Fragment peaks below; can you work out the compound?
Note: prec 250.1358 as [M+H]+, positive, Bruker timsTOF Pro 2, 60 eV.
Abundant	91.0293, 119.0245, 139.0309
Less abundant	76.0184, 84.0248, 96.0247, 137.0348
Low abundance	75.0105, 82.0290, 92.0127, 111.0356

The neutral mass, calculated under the [M+H]+ assumption, is 250.1358 - 1.0073 = 249.1285 Da.
Entry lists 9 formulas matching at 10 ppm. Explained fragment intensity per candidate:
C13H16FN3O +3.1 ppm, 97%
C11H21FNO2P -3.5 ppm, 63%
C12H21ClFNO -4.2 ppm, 58%
Looks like C13H16FN3O is the answer: fragments fit, +3.1 ppm, RDBE 7.
The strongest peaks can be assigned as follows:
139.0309 C6H4FN2O+, loss of C7H13N
119.0245 C6H3N2O+, loss of C7H14FN
96.0247 C5H3FN+, loss of C8H14N2O
91.0293 C5H3N2+, loss of C8H14FNO
76.0184 C5H2N+, loss of C8H15FN2O
Name: 3-cyclobutyl-N-(6-fluoropyridin-3-yl)azetidine-1-carboxamide; Formula: C13H16FN3O; SMILES: O=C(Nc1ccc(F)nc1)N1CC(C2CCC2)C1
